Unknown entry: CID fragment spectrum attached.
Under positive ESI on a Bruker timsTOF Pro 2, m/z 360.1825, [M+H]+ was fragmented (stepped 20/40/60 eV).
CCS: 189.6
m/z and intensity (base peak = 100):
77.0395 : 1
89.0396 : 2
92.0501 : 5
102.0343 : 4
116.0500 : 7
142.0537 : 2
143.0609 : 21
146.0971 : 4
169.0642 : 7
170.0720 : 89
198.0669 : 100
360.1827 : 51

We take [M+H]+, so the intact neutral weighs 360.1825 - 1.0073 = 359.1752 Da.
Mass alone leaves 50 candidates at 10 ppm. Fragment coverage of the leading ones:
C18H22FN5O2 -1.5 ppm, 98%
C21H21N5O +1.7 ppm, 98%
C19H26N3O2P -2.9 ppm, 100%
C20H26ClN3O -3.4 ppm, 98%
Coverage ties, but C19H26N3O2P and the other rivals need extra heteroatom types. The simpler C21H21N5O is right (+1.7 ppm; RDBE 14).
Fragment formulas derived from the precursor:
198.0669 C11H8N3O+, loss of C10H14N2
170.0720 C10H8N3+, loss of C11H14N2O
146.0971 C10H12N+, loss of C11H10N4O
143.0609 C9H7N2+, loss of C12H15N3O
116.0500 C8H6N+, loss of C13H16N4O
102.0343 C7H4N+, loss of C14H18N4O
92.0501 C6H6N+, loss of C15H16N4O
On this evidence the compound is N-{3-[(3S,4R)-3-amino-4-phenylpyrrolidine-1-carbonyl]phenyl}pyrazin-2-amine (C21H21N5O), SMILES c1ccccc1C1CN(C(=O)c2cccc(Nc3cnccn3)c2)CC1N.
